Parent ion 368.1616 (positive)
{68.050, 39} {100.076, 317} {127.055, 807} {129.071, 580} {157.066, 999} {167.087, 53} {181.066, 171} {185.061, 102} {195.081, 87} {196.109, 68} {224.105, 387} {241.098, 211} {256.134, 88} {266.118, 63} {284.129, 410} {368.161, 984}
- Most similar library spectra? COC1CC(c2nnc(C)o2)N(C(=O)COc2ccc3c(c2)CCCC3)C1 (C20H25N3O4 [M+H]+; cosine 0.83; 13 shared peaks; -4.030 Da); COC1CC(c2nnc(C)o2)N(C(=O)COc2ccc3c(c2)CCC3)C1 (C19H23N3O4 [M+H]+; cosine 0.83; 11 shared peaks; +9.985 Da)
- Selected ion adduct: [M+H]+
- Elemental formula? C20H21N3O4
- SMILES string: COC1CC(c2nnc(C)o2)N(C(=O)COc2ccc3ccccc3c2)C1
- Which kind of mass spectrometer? Bruker timsTOF Pro 2
- CE: stepped 20/40/60 eV
- Collision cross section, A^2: 261.1
